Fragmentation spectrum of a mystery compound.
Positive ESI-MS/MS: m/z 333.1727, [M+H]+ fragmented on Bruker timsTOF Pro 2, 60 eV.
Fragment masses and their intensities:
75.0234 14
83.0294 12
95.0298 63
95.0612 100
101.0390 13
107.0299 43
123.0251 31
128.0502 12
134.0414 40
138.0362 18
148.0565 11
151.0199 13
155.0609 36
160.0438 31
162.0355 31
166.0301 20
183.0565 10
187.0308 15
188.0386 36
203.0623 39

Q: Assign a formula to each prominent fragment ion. 203.0623 C11H8FN2O+; 188.0386 C10H5FN2O+; 166.0301 C8H5FNO2+; 160.0438 C9H5FN2+; 138.0362 C7H5FNO+; 123.0251 C7H4FO+; 107.0299 C7H4F+; 95.0298 C6H4F+
What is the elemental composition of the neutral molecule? C17H21FN4O2
Q: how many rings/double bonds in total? 9
Tentative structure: CC(C)CN(Cc1cnn(C)c1)C(=O)c1cc(C(N)=O)ccc1F
Library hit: 6-fluoro-N1-[(1-methyl-1H-pyrazol-4-yl)methyl]-N1-(2-methylpropyl)benzene-1,3-dicarboxamide
